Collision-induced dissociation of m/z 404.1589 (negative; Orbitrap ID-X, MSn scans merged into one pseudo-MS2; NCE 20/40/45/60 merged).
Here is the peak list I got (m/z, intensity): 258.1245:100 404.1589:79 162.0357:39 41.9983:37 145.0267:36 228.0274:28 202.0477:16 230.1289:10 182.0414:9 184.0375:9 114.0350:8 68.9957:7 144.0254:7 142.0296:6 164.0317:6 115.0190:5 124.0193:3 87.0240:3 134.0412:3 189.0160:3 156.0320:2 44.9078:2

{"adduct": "[M-H]-", "neutral_mass": "405.1664", "precursor_ion": "C21H21F3N3O2-", "fragments": "258.1245 C14H16N3O2-; 162.0357 C9H5FNO-; 41.9983 CNO-", "diagnostic_ions": "41.9983 = cyanate", "formula": "C21H22F3N3O2", "rdbe": "11", "groups": "amide, tertiary amine, benzene ring, pyrrolidine, trifluoromethyl", "smiles": "O=C(CNC(=O)c1cccc(C(F)(F)F)c1)NC1CCN(Cc2ccccc2)C1"}
